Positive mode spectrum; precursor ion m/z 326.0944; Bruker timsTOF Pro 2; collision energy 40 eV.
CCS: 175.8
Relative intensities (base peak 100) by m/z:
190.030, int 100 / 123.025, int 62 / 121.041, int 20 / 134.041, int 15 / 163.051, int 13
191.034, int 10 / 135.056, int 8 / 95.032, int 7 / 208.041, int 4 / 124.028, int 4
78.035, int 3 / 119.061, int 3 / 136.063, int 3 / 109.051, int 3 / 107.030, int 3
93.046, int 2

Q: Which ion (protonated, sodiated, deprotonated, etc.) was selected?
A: [M+H]+
Q: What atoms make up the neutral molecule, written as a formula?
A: C17H12FN3O3
Q: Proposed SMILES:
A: O=C(c1cc(-c2ccccc2F)on1)N1CCOc2ncccc21
